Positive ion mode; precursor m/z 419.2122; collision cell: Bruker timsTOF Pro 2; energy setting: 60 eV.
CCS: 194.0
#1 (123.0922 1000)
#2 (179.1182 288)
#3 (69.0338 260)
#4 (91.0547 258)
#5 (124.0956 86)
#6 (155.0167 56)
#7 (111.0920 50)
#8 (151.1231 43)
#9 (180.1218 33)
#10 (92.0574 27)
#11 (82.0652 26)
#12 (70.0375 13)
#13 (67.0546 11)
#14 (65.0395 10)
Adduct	[M+H]+
Candidate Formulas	C21H30N4O3S (+2.5 ppm), C22H23FN8 (+4.7 ppm), C18H31ClF4N2O2 (+9.3 ppm); 117 CHNOPSFCl formulas within 10 ppm
Formula	C21H30N4O3S
Groups	amide, sulfonamide, benzene ring, piperazine, pyrazole
Smiles	c1(C)nn(CC(C)C(=O)N2CCN(S(=O)(=O)c3ccc(C)cc3)CC2)c(C)c1C
